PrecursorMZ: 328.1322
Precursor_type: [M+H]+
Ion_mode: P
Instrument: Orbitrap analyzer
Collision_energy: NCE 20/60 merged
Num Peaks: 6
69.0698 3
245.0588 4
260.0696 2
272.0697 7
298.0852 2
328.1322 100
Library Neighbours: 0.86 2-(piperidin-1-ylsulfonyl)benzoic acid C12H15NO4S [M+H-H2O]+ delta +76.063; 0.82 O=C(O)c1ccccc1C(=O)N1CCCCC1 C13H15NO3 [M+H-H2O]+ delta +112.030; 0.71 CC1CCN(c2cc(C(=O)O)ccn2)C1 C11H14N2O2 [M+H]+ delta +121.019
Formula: C17H18ClN5
Fragments: 272.0697 C13H11ClN5+; 245.0588 C12H10ClN4+
Groups: benzene ring; piperidine; pyrazole; pyrimidine; aryl chloride
Smiles: Cc1cc(Cl)ccc1-n1ncc2c(N3CCCCC3)ncnc21
